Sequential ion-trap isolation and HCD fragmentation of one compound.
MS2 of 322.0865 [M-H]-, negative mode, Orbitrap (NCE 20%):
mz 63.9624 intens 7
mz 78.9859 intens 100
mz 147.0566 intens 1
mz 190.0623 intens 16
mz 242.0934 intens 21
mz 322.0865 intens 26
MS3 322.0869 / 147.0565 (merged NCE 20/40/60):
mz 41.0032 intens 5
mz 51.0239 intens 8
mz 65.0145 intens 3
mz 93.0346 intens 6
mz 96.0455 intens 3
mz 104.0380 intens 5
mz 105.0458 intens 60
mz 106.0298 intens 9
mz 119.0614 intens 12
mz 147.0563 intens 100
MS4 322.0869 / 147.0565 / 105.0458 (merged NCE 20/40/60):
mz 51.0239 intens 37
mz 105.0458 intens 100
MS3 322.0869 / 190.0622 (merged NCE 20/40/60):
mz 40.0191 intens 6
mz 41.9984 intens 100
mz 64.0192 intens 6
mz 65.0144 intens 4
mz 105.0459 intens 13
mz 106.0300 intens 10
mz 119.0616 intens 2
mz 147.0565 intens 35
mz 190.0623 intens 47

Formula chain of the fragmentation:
C14H16N3O4S-, minus C6H9NO3S gives C8H7N2O-, minus C2H2O gives C6H5N2-
C14H16N3O4S-, minus C5H8O2S gives C9H8N3O2-
Q: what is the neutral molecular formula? C14H17N3O4S. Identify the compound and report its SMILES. Cc1ccc(-c2cc(C(=O)N3CCC(S(C)(=O)=O)C3)n[nH]2)o1.
